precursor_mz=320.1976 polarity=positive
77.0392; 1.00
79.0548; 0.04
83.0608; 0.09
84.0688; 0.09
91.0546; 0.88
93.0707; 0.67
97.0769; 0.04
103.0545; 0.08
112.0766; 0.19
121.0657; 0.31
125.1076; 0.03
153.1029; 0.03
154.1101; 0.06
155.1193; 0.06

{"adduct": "[M+H]+", "formula": "C17H25N3O3", "smiles": "NC(=O)C1(N2CCN(Cc3ccc(CO)cc3)CC2)CCOC1", "instrument": "Bruker timsTOF Pro 2", "collision_energy": "60 eV", "ccs": "176.2"}
